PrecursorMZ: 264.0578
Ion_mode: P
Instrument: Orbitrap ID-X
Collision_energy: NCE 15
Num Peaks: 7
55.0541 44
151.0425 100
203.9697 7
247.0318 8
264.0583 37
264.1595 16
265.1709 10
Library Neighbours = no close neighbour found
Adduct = [M+NH4]+
Formula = C6H14O6S2
Fragments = 247.0318 C6H15O6S2+; 151.0425 C5H11O3S+; 55.0541 C4H7+
Rdbe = 0
Class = Organic sulfonic acids and derivatives / Organosulfonic acids and derivatives
Name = busulfan
Smiles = CS(=O)(=O)OCCCCOS(C)(=O)=O
